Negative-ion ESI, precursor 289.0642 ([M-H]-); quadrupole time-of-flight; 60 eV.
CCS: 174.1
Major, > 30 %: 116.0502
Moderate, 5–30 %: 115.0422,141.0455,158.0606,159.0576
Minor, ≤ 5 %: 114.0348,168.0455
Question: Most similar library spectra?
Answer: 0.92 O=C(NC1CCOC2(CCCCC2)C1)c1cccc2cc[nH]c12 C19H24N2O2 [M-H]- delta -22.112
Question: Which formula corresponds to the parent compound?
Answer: C14H14N2O3S
Question: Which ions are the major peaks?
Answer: 159.0576 C9H7N2O-; 141.0455 C9H5N2-; 116.0502 C8H6N-; 114.0348 C8H4N-
Question: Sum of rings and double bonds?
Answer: 9
Question: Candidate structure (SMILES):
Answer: O=C(NC1(C(=O)O)CCSC1)c1cccc2cc[nH]c12
